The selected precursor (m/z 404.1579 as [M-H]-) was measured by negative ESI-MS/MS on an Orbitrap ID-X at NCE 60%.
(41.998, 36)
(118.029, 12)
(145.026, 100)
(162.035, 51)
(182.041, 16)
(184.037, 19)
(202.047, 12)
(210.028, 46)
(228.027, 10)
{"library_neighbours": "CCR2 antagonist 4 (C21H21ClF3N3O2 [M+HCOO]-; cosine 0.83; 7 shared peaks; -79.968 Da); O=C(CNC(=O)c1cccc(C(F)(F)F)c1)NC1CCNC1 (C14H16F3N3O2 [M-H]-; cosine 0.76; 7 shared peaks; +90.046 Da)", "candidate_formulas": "C21H22F3N3O2 (-3.0 ppm), C17H28ClN3O6 (-3.7 ppm), C10H26F2N9O2PS (+3.9 ppm); 61 CHNOPSFCl formulas within 5 ppm", "formula": "C21H22F3N3O2", "fragments": "228.027 C10H5F3NO2-, 184.037 C9H5F3N-, 145.026 C7H4F3-, 118.029 C7H4NO-, 41.998 CNO-", "smiles": "O=C(CNC(=O)c1cccc(C(F)(F)F)c1)NC1CCN(Cc2ccccc2)C1"}
